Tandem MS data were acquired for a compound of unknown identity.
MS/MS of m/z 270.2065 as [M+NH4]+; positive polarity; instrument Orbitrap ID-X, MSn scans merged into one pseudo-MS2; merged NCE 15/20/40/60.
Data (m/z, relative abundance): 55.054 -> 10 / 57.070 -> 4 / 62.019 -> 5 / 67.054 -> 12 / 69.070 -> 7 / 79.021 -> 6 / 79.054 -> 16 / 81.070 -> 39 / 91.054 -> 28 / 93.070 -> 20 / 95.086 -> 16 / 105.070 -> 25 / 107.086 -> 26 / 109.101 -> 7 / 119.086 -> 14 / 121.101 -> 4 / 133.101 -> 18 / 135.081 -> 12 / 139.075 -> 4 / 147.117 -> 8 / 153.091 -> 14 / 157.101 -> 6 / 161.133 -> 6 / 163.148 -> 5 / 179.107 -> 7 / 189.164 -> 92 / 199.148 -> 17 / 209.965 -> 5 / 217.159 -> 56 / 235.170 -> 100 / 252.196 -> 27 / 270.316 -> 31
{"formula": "C15H24O3", "smiles": "C=C(C(=O)O)C1CCC2(C)CCCC(C)(O)C2C1", "name": "ilicic acid", "main_family": "Asteraceae"}
